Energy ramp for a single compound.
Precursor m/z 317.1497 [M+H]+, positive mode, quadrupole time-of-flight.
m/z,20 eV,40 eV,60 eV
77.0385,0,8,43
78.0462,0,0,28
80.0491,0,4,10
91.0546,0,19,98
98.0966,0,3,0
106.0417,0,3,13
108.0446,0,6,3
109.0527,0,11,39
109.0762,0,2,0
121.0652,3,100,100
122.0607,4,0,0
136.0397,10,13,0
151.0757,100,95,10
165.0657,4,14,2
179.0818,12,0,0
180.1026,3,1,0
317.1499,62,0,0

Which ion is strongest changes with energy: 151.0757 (C9H11O2+) at the low end, 121.0652 (C8H9O+) at the high end.
{"fragments": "179.0818 C9H11N2O2+, 165.0657 C8H9N2O2+, 151.0757 C9H11O2+, 136.0397 C7H6NO2+, 121.0652 C8H9O+, 109.0527 C6H7NO+, 106.0417 C7H6O+, 91.0546 C7H7+", "formula": "C17H20N2O4", "name": "N-[(2,4-dimethoxyphenyl)methyl]-N,1-dimethyl-2-oxo-1,2-dihydropyridine-4-carboxamide", "smiles": "COc1ccc(CN(C)C(=O)c2ccn(C)c(=O)c2)c(OC)c1"}
